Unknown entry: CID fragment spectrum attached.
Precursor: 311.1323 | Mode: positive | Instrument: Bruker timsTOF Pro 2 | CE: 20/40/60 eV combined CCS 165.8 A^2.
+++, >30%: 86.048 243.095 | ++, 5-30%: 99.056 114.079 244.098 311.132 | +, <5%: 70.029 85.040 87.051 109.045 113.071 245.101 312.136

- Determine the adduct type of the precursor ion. [M+H]+
- Neutral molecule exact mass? 310.1241
- Ion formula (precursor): C14H17F2N4O2+
- Annotate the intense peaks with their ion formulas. 243.095 C11H13F2N2O2+, 114.079 C5H10N2O+, 113.071 C5H9N2O+, 99.056 C4H7N2O+, 86.048 C3H6N2O+
- Give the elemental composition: C14H16F2N4O2
- SMILES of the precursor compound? Fc1cc(F)ccc1OCCNC(=O)NCCn1ccnc1
